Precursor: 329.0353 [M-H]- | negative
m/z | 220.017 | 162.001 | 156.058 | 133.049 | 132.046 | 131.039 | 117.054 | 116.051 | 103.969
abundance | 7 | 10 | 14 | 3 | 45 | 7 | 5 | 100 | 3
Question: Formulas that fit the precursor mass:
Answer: C14H10N4O4S (+0.9 ppm), C15H11F4O2P (-2.1 ppm), C9H16ClF4O4P (+4.5 ppm), C8H15ClN4O6S (+7.6 ppm), C14H7FN4O5 (+7.7 ppm); 102 CHNOPSFCl formulas within 10 ppm
Question: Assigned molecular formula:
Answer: C14H10N4O4S
Question: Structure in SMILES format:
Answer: Cc1cc(C#N)ccc1S(=O)(=O)Nc1nnc(-c2ccco2)o1
Question: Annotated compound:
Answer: 4-cyano-N-[5-(furan-2-yl)-1,3,4-oxadiazol-2-yl]-2-methylbenzene-1-sulfonamide
Question: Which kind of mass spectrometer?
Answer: Bruker timsTOF Pro 2
Question: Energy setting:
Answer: 60 eV
Question: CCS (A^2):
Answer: 173.0
